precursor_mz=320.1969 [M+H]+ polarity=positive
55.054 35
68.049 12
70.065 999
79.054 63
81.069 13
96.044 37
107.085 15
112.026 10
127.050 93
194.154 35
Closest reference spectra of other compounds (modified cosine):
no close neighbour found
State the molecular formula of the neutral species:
C17H25N3O3
MS2 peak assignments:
194.154 C12H20NO+, 127.050 C5H7N2O2+, 96.044 C5H6NO+, 79.054 C6H7+, 70.065 C4H8N+, 55.054 C4H7+
What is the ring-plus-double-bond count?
7
What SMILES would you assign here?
COc1nccnc1OC1CCN(C(=O)CCC2CCCC2)C1
Instrument:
Orbitrap ID-X
CE:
NCE 60
